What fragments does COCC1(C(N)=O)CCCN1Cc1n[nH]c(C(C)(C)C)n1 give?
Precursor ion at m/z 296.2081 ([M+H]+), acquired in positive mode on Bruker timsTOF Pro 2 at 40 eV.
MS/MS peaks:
strong (>30%): 98.061 [C5H8NO+] 113.084 138.104 [C7H12N3+] 178.135 [C10H16N3+] 219.161 [C12H19N4+] 251.187 [C13H23N4O+]
medium (5-30%): 82.065 [C5H8N+] 84.081 [C5H10N+] 94.065 [C6H8N+] 140.119 [C7H14N3+] 247.156 [C13H19N4O+]
CCS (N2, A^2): 169.6
